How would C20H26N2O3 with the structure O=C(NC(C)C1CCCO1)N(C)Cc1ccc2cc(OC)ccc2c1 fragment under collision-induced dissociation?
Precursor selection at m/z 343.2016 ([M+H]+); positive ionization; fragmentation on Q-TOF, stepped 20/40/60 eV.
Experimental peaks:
medium, 5-30%: m/z 128.063 [C10H8+] 156.057 [C11H8O+] 343.202 [C20H27N2O3+]
large, 30-100%: m/z 171.081 [C12H11O+]
Ion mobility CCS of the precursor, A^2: 180.4
